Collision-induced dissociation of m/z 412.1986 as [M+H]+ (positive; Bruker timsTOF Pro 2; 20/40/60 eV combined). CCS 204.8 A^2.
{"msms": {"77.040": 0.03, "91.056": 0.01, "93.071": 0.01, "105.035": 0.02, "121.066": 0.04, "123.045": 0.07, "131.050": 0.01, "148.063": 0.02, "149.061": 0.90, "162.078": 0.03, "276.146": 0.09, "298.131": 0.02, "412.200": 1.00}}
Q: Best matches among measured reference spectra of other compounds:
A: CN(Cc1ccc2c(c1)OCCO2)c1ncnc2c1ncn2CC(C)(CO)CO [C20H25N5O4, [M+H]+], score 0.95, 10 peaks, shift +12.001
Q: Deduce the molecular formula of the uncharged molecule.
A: C21H25N5O4
Q: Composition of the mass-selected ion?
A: C21H26N5O4+
Q: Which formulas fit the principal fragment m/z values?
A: 276.146 C13H18N5O2+, 149.061 C9H9O2+, 123.045 C7H7O2+, 121.066 C8H9O+
Q: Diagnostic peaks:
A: 77.040 = phenyl
Q: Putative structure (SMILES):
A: CN(Cc1ccc2c(c1)OCCO2)c1ncnc2c1ncn2C1CC(CO)(CO)C1
